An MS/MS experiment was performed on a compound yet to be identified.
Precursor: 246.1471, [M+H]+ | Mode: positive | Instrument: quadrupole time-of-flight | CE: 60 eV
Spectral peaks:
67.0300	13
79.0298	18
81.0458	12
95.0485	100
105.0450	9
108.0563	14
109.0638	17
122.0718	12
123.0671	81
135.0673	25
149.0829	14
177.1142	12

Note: [M+H]+ assumed; M = 246.1471 - 1.0073 = 245.1398 Da.
Considering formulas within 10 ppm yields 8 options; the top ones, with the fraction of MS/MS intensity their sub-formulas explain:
C8H16FN7O -0.9 ppm, 85%
C10H20ClN5 -3.7 ppm, 40%
C11H15N7 +3.8 ppm, 96%
C10H19N3O4 +9.2 ppm, 40%
C8H19N7S -10.0 ppm, 78%
Best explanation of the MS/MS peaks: C11H15N7 (+3.8 ppm, RDBE 8).
Diagnostic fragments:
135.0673 C6H7N4+, loss of C5H9N3
123.0671 C5H7N4+, loss of C6H9N3
109.0638 C5H7N3+, loss of C6H9N4
95.0485 C4H5N3+, loss of C7H11N4
79.0298 C4H3N2+, loss of C7H13N5
Suggested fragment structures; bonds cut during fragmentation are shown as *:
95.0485 *c1cc(N)ncn1
79.0298 *c1cc(*)ncn1
Conclusion: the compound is Nc1cc(N2CCC(n3ccnn3)CC2)ncn1, formula C11H15N7.
